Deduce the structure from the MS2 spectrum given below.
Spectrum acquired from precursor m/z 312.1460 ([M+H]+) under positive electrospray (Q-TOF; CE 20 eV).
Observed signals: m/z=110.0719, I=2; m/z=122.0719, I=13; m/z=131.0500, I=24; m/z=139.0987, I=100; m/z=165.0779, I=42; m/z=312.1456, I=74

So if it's [M+H]+, the molecule itself is 312.1460 - 1.0073 = 311.1387 Da.
27 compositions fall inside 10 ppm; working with C16H17N5O2 (+1.6 ppm; RDBE 11).
How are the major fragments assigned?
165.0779 C7H9N4O+, loss of C9H9NO
139.0987 C6H11N4+, loss of C10H7NO2
131.0500 C9H7O+, loss of C7H11N5O
122.0719 C6H8N3+, loss of C10H10N2O2
On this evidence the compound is 3-[(1-benzofuran-2-yl)methyl]-1-({5H,6H,7H-pyrrolo[2,1-c][1,2,4]triazol-3-yl}methyl)urea (C16H17N5O2), SMILES O=C(NCc1cc2ccccc2o1)NCc1nnc2n1CCC2.
